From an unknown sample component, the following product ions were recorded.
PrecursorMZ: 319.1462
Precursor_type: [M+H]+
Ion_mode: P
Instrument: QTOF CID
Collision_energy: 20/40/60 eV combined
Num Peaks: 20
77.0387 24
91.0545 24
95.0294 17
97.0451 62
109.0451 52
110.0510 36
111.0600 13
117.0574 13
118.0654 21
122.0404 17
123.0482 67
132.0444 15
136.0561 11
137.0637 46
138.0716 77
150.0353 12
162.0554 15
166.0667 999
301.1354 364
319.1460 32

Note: [M+H]+ assumed; M = 319.1462 - 1.0073 = 318.1389 Da.
Filtering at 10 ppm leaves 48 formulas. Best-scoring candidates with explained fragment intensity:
C8H21F2N6O3P +2.6 ppm, 80%
C17H19FN2O3 +3.0 ppm, 97%
C12H20ClFN6O +5.7 ppm, 95%
Since C17H19FN2O3 explains more fragment intensity than any rival, it was chosen (+3.0 ppm, RDBE 9).
Fragment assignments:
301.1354 C17H18FN2O2+, loss of water (H2O)
166.0667 C9H9FNO+, loss of C8H11NO2
138.0716 C8H9FN+, loss of C9H11NO3
137.0637 C8H8FN+, loss of C9H12NO3
123.0482 C7H6FN+, loss of C10H14NO3
109.0451 C7H6F+, loss of C10H14N2O3; fluorobenzyl
97.0451 C6H6F+, loss of C11H14N2O3
Substructures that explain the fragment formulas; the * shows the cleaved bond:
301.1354 *Cc1cc(NC(=O)c2ccc(N(C)C)cc2F)ccc1OC
166.0667 *C(=O)c1ccc(N(C)C)cc1F
138.0716 *c1ccc(N(C)C)cc1F
137.0637 *c1ccc(N(C)C)cc1F
Structure: COc1ccc(NC(=O)c2ccc(N(C)C)cc2F)cc1CO (C17H19FN2O3).
